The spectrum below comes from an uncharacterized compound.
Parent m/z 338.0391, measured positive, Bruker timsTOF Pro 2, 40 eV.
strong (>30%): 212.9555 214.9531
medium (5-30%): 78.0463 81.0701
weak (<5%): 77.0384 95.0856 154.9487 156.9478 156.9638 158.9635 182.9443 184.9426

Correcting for [M+H]+, the parent compound comes out at 338.0391 - 1.0073 = 337.0318 Da.
The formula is C15H16BrNO3 (+1.4 ppm, RDBE 8).
Product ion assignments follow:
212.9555 C8H6BrO2+, loss of C7H11NO
182.9443 C7H4BrO+, loss of C8H13NO2
81.0701 C6H9+, loss of C9H8BrNO3
78.0463 C6H6+, loss of C9H11BrNO3
Which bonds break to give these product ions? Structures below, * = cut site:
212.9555 *Cc1cc(Br)c2c(c1)OCO2
81.0701 *C1CC=CCC1
The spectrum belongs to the C15H16BrNO3 compound O=C(NCc1cc(Br)c2c(c1)OCO2)C1CC=CCC1.
